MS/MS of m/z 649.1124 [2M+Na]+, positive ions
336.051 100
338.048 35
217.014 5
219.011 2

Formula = C16H12ClN3O2
Fragments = 336.051 C16H12ClN3NaO2+
Instrument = Bruker timsTOF Pro 2
Collision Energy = stepped 20/40/60 eV
Ccs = 251.4
